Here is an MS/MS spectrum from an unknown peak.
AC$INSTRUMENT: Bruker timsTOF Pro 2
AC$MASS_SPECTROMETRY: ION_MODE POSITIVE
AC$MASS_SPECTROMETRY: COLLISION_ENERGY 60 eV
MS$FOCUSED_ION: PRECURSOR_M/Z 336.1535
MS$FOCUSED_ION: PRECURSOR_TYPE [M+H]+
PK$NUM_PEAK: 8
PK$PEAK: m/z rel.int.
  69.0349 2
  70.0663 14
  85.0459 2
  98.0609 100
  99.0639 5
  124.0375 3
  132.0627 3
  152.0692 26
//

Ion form [M+H]+; neutral M computed as 336.1535 - 1.0073 = 335.1462.
Elemental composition C14H20F3N3O3 (+1.6 ppm, RDBE 5), picked from 44 formulas within 10 ppm.
Assigned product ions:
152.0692 C6H9F3N+, loss of C8H12N2O3
132.0627 C6H8F2N+, loss of C8H13FN2O3
98.0609 C5H8NO+, loss of C9H13F3N2O2
70.0663 C4H8N+, loss of C10H13F3N2O3; pyrrolinium (proline/pyrrolidine immonium)
Everything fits CC(=O)N1CC(NC(=O)CN2CCCC2=O)CCC1C(F)(F)F, a C14H20F3N3O3 molecule.
